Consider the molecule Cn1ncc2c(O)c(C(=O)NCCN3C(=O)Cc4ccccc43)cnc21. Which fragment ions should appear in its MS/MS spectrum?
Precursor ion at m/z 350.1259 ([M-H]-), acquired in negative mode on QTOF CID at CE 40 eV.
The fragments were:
strong (>30%): 132.046
medium (5-30%): 148.052 175.087 187.062 217.073
weak (<5%): 173.047
Ion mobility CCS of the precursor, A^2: 192.4
